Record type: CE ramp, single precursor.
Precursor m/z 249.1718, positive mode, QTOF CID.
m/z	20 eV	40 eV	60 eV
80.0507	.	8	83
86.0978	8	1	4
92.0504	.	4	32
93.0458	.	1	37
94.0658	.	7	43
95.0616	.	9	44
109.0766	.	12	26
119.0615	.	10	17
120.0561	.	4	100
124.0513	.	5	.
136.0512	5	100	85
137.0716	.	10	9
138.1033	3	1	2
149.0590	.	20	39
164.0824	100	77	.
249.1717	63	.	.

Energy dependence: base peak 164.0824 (C8H10N3O+) at low CE -> 120.0561 (C6H6N3+) at high CE.
Q: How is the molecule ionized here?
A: [M+H]+
Q: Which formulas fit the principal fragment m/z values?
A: 164.0824 C8H10N3O+; 149.0590 C7H7N3O+; 136.0512 C6H6N3O+; 120.0561 C6H6N3+; 119.0615 C7H7N2+; 109.0766 C6H9N2+; 95.0616 C5H7N2+; 94.0658 C6H8N+
Q: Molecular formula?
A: C13H20N4O
Q: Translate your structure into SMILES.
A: Cn1cc(NC(=O)NC2CC2(C)C)c(C2CC2)n1
